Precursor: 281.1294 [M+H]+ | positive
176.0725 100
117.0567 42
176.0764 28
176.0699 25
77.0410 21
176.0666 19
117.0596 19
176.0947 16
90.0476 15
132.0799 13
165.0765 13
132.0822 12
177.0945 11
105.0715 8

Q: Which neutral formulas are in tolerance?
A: C14H17FN2O3 (-0.7 ppm), C8H18FN6O2P (+3.0 ppm), C9H21ClN6S (-5.6 ppm), C12H16F4N2O (+8.0 ppm), C10H13FN8O (+8.9 ppm); 23 CHNOPSFCl formulas within 10 ppm
Q: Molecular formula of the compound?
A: C14H17FN2O3
Q: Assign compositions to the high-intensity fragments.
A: 176.0947 C10H12N2O+, 176.0764 C10H9FN2+, 176.0699 C10H10NO2+, 165.0765 C9H11NO2+, 132.0799 C9H10N+, 117.0596 C5H8FNO+, 90.0476 C4H7FO+, 77.0410 C3H6FO+
Q: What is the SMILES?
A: CC(C)(F)C(=O)NCc1ccc(N2CCOC2=O)cc1
Q: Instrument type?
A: Bruker timsTOF Pro 2
Q: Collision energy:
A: 20/40/60 eV combined
Q: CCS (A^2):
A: 157.0
